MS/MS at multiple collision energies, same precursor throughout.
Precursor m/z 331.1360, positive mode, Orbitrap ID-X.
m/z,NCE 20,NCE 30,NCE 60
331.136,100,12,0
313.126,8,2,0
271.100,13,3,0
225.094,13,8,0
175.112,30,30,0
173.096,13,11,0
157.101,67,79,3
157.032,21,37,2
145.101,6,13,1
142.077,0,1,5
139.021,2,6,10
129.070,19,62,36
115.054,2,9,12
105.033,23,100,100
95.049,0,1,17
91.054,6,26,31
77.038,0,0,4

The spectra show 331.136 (C19H23O3S+) as the strongest signal at low energy, with 105.033 (C7H5O+) taking its place at high energy.
1. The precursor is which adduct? [M+H]+
2. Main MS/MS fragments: 225.094 C12H17O2S+; 175.112 C12H15O+; 173.096 C12H13O+; 157.101 C12H13+; 157.032 C7H9O2S+; 145.101 C11H13+; 139.021 C7H7OS+; 129.070 C10H9+
3. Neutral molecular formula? C19H22O3S
4. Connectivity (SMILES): Cc1ccc(S(=O)(=O)CCCCCC(=O)c2ccccc2)cc1
